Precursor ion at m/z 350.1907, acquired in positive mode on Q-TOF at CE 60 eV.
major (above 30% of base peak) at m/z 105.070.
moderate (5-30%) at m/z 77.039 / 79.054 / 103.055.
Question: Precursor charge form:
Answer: [M+H]+
Question: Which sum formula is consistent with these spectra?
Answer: C18H27N3O2S
Question: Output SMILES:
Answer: Cc1ccccc1CN1CCCN(S(=O)(=O)CCCCC#N)CC1
Question: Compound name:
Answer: 5-({4-[(2-methylphenyl)methyl]-1,4-diazepan-1-yl}sulfonyl)pentanenitrile
